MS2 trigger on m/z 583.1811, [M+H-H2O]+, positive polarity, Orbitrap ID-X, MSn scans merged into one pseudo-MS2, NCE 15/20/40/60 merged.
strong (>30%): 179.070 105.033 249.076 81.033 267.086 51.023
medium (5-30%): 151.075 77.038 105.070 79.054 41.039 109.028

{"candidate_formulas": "C30H32O13 (+0.2 ppm), C34H36Cl2F2OS (+2.0 ppm), C30H43Cl2O2PS2 (+4.1 ppm); 418 CHNOPSFCl formulas within 5 ppm", "formula": "C30H32O13", "precursor_ion": "C30H31O12+", "fragments": "267.086 C13H15O6+; 249.076 C13H13O5+; 179.070 C10H11O3+; 151.075 C9H11O2+; 105.033 C7H5O+; 81.033 C5H5O+; 77.038 C6H5+; 51.023 C4H3+", "diagnostic_ions": "105.033 = benzoyl; 77.038 = phenyl", "class": "Lipids and lipid-like molecules > Prenol lipids", "np_class": "Terpenoids > Monoterpenoids > Pinane monoterpenoids", "smiles": "C12CC3(OC4OC(COC(=O)c5ccccc5)C(O)C(O)C4O)C4(C)CC1(O)OC(O4)C23COC(=O)c1ccc(O)cc1", "name": "Benzoyloxypaeoniflorin", "main_genus": "Paeonia"}
